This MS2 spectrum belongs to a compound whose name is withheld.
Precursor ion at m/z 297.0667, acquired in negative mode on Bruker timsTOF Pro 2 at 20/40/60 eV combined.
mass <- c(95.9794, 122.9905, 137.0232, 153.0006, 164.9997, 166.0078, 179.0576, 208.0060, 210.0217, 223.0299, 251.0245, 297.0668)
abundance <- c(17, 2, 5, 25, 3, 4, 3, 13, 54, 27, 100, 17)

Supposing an [M-H]- ion, M works out to 297.0667 + 1.0073 = 298.0740 Da.
Tolerance 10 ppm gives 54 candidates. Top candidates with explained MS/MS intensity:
C11H14N4O4S +1.3 ppm, 100%
C9H16F2N4OS2 +2.1 ppm, 97%
C9H11FN8OS -7.0 ppm, 100%
Rather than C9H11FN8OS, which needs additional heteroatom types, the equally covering C11H14N4O4S is selected (+1.3 ppm, RDBE 7).
Fragment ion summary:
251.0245 C9H7N4O3S-, loss of ethanol (C2H6O)
223.0299 C8H7N4O2S-, loss of C3H6O2
Fragment-to-structure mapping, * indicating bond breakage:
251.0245 *C(=O)CSc1nc2c([nH]1)c(=O)n(C)c(=O)n2C
223.0299 *CSc1nc2c([nH]1)c(=O)n(C)c(=O)n2C
Everything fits Cn1c(=O)n(C)c(=O)c2[nH]c(SCC(=O)OCC)nc21, a C11H14N4O4S molecule.
